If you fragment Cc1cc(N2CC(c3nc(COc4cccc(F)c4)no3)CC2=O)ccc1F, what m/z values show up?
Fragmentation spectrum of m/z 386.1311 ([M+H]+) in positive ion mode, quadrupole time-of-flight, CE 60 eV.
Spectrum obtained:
95.030 62
97.046 14
109.045 46
110.053 15
135.048 14 C8H6FN+
136.057 36
138.073 100
148.057 13
149.064 23
150.036 18
167.063 15
192.083 15
